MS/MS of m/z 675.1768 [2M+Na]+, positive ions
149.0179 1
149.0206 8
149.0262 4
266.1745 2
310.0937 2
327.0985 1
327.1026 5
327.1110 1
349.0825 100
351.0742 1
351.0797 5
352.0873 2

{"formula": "C14H18N2O5S", "smiles": "CS(=O)(=O)N1CCC(CNC(=O)c2ccc(C(=O)O)cc2)C1", "instrument": "Bruker timsTOF Pro 2", "collision_energy": "60 eV", "ccs": "247.8"}
